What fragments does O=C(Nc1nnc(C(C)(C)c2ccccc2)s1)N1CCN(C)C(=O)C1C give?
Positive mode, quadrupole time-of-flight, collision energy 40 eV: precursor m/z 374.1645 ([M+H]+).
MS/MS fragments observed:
86.061:10[C4H8NO+] 91.055:11 101.108:7[C5H13N2+] 119.086:53[C9H11+] 127.087:100[C6H11N2O+] 127.992:24[C3H2N3OS+] 129.103:16[C6H13N2O+] 168.023:5[C6H6N3OS+] 246.070:95[C12H12N3OS+]
